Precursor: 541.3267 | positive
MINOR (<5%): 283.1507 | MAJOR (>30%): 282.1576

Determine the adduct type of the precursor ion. [2M+Na]+
What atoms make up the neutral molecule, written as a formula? C15H21N3O
Instrument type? Bruker timsTOF Pro 2
Energy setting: stepped 20/40/60 eV
Collision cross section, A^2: 238.9
